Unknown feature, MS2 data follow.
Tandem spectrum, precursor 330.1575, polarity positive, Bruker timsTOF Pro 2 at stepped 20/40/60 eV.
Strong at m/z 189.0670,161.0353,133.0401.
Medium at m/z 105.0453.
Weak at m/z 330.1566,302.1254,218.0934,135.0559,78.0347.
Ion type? [M+H]+. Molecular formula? C16H19N5O3. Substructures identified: amide; benzene ring; imidazole. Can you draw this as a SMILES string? CCOc1nc2cc(C(=O)NC(C)(C)c3noc(C)n3)ccc2[nH]1.
